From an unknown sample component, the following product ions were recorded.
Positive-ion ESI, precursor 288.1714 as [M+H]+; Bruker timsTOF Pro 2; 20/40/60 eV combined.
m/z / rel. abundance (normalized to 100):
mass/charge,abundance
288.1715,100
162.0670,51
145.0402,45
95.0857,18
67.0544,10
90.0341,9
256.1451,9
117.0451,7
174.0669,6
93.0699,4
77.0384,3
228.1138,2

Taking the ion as [M+H]+, the neutral mass is 288.1714 - 1.0073 = 287.1641 Da.
Formula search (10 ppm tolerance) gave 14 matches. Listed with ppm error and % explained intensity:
C7H23FN7O2P +2.2 ppm, 43%
C16H21N3O2 +2.6 ppm, 98%
C11H22ClN7 +5.6 ppm, 83%
Alternative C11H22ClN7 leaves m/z 256.1451 unexplained; C16H21N3O2 annotates it as C15H18N3O+.
Selected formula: C16H21N3O2 (error +2.6 ppm, RDBE 8).
Fragment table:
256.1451 C15H18N3O+, loss of methanol (CH4O)
174.0669 C9H8N3O+, loss of C7H14O
162.0670 C8H8N3O+, loss of C8H14O
145.0402 C8H5N2O+, loss of C8H17NO
117.0451 C7H5N2+, loss of C9H17NO2
95.0857 C7H11+, loss of C9H11N3O2
67.0544 C5H7+, loss of C11H15N3O2
Record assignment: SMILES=COCCC1(CNc2nc3ccccc3c(=O)[nH]2)CCC1; formula=C16H21N3O2
